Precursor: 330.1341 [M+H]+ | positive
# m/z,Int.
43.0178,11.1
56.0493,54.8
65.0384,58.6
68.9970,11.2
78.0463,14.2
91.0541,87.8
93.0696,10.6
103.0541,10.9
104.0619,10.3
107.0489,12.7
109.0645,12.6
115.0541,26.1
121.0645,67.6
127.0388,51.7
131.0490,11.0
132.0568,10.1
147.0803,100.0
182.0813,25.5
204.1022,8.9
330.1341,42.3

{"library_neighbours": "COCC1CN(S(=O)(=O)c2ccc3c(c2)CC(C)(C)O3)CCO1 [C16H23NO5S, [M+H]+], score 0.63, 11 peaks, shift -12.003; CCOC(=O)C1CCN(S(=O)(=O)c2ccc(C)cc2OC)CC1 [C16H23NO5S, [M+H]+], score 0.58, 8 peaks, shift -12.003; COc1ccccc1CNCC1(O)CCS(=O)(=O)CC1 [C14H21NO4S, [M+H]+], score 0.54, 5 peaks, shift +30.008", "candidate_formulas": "C18H19NO5 (+1.5 ppm), C11H17ClFN9 (-3.4 ppm), C13H20ClN5O3 (+4.1 ppm); 21 CHNOPSFCl formulas within 5 ppm", "formula": "C18H19NO5", "precursor_ion": "C18H20NO5+", "diagnostic_ions": "91.0541 = benzyl/tropylium", "groups": "amide; methoxy; benzene ring", "smiles": "COc1ccccc1CC(=O)N1CC(Oc2cc(C)oc(=O)c2)C1", "instrument": "Orbitrap ID-X, MSn scans merged into one pseudo-MS2", "collision_energy": "merged NCE 20/30/40/60"}
